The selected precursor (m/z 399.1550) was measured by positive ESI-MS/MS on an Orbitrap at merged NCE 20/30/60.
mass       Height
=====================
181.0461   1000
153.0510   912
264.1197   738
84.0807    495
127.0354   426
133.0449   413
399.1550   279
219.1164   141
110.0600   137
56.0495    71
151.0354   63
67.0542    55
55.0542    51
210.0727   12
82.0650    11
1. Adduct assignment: [M+H]+
2. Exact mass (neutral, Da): 398.1476
3. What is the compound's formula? C19H24F2N2O3S
4. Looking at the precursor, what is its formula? C19H25F2N2O3S+
5. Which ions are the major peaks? 264.1197 C15H16F2NO+; 219.1164 C9H19N2O2S+; 181.0461 C10H7F2O+; 153.0510 C9H7F2+; 133.0449 C9H6F+; 127.0354 C7H5F2+; 110.0600 C6H8NO+; 84.0807 C5H10N+
6. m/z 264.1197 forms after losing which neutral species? C4H9NO2S
7. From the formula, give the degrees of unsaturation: 8
8. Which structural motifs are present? amide; sulfone; tertiary amine; benzene ring; piperidine; aryl fluoride
9. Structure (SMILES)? O=C(C1CC1c1c(F)cccc1F)N1CCC(N2CCS(=O)(=O)CC2)CC1
